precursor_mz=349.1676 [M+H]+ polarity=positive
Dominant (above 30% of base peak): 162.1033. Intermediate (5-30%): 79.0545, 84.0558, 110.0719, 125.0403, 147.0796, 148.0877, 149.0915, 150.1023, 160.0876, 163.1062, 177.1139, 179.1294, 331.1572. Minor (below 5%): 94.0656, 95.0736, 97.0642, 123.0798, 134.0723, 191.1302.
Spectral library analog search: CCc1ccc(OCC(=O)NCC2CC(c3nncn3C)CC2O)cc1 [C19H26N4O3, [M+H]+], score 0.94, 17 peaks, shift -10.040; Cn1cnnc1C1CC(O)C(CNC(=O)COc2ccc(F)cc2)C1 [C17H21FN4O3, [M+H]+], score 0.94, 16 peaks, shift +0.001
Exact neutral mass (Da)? 348.1598
Elemental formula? C17H21FN4O3
SMILES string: Cn1cnnc1C1CC(O)C(CNC(=O)COc2ccccc2F)C1
Instrument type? Bruker timsTOF Pro 2
Energy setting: 40 eV
Collision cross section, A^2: 184.0
